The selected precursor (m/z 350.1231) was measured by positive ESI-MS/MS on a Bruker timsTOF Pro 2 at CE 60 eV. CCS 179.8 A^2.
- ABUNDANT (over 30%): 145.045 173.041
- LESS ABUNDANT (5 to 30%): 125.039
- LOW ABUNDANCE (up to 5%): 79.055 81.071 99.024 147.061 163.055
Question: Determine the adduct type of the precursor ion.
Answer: [M+H]+
Question: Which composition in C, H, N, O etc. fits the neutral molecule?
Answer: C18H20FNO3S
Question: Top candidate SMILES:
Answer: CS(=O)(=O)C1CCC(NC(=O)c2ccc(F)c3ccccc23)CC1
Question: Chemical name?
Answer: 4-fluoro-N-(4-methanesulfonylcyclohexyl)naphthalene-1-carboxamide
